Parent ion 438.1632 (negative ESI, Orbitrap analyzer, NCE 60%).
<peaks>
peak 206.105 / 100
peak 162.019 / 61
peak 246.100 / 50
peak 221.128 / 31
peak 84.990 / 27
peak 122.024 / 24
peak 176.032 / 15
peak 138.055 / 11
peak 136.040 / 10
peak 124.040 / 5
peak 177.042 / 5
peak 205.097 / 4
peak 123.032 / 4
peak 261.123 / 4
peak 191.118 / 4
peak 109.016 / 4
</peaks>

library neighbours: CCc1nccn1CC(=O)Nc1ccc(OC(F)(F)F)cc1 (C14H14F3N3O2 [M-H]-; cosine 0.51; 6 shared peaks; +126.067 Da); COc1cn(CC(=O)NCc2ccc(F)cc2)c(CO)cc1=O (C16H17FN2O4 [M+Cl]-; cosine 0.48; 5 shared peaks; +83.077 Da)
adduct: [M-H]-
formula: C21H24F3N3O4
smiles: COc1cn(CC(=O)Nc2ccc(OC(F)(F)F)cc2)c(CN2CCCCC2)cc1=O
